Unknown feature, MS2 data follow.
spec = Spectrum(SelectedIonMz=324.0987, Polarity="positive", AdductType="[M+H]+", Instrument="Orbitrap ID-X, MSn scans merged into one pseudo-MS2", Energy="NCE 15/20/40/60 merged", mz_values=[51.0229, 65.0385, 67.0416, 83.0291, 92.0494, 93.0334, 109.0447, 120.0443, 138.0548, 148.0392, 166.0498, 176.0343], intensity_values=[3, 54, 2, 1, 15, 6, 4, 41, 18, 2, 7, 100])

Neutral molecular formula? C17H13N3O4
Deduced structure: COc1cccc(-c2noc(-c3cccc4c3oc(=O)n4C)n2)c1
